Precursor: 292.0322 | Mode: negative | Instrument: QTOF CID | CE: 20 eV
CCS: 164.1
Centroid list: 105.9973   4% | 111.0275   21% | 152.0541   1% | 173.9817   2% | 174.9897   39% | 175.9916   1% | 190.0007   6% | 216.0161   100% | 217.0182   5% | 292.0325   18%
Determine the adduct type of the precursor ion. [M-H]-
Give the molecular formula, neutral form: C10H15NO5S2
MS2 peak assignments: 216.0161 C8H10NO2S2-, 190.0007 C6H8NO2S2-, 174.9897 C6H7O2S2-, 111.0275 C6H7S-, 105.9973 C2H4NO2S-
To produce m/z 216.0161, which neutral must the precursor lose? C2H4O3
Give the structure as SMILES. c1(C)cc(S(=O)(=O)NC(COC)C(=O)O)sc1C
